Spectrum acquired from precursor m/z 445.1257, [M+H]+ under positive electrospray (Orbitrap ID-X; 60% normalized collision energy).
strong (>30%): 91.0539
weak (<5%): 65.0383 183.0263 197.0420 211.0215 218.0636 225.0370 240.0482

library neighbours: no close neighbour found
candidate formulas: C14H26ClFN6O3S2 (+0.9 ppm), C22H24N2O4S2 (+1.5 ppm), C20H26FO6PS (+2.8 ppm); 152 CHNOPSFCl formulas within 5 ppm
formula: C22H24N2O4S2
rdbe: 12
smiles: CCC1(C)Cc2c(sc3nc(SCC(=O)OC)n(Cc4ccccc4)c(=O)c23)CO1
